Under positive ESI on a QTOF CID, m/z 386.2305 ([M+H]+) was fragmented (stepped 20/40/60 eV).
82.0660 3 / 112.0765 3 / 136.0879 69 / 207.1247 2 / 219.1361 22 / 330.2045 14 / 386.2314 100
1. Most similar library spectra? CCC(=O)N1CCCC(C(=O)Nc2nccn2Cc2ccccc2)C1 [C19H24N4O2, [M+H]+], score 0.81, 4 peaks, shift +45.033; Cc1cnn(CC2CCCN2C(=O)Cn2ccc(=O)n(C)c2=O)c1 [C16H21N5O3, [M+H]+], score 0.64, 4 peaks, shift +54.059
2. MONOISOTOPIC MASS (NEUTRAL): 385.2226
3. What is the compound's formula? C19H27N7O2
4. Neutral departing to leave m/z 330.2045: C3H4O
5. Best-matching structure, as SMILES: CCC(=O)N1CCCC(C(=O)Nc2cnn(Cc3nnc4n3CCCC4)c2)C1
